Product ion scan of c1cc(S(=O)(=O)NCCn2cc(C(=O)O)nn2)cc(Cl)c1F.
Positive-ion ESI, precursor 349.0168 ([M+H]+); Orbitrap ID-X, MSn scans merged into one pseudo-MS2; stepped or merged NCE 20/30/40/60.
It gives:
mass: [156.9963,192.9519,235.9941,108.9839,147.0007,349.0165,74.0150,128.0577,176.9571,88.0754,109.0396,128.9901,111.0240,110.0472,263.0048,114.0295,94.0212,112.0318,86.9631]
h: [100,65,53,51,24,20,19,17,16,15,14,13,13,12,10,8,8,6,6]
